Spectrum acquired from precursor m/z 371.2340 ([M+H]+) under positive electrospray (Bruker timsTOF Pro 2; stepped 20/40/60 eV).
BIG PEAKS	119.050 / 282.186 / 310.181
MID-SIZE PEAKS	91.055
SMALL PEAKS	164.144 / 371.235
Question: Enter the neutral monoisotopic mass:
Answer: 370.2256
Question: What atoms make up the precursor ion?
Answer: C22H31N2O3+
Question: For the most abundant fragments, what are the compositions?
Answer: 310.181 C20H24NO2+, 282.186 C19H24NO+, 119.050 C8H7O+, 91.055 C7H7+
Question: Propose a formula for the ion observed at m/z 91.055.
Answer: C7H7+
Question: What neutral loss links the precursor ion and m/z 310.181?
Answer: C2H7NO
Question: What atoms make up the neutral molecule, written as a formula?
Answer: C22H30N2O3
Question: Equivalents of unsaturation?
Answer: 9
Question: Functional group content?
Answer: amide; alcohol; benzene ring
Question: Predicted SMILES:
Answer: Cc1ccc(C(=O)NC(C(=O)NCCO)C23CC4CC(CC(C4)C2)C3)cc1
Question: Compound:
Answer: 2-(adamantan-1-yl)-N-(2-hydroxyethyl)-2-[(4-methylphenyl)formamido]acetamide
